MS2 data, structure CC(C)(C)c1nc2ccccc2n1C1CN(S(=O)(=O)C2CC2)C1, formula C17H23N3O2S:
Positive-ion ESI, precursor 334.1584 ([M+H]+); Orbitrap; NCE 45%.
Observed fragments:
41.0386:49 42.0339:27 53.0022:9 54.0338:66 56.0494:59 61.0106:8 67.0542:12 89.0055:9 105.0004:80 107.0161:15 160.0427:100 172.0870:7 175.1233:9 187.1232:9 201.1388:26 334.1586:27
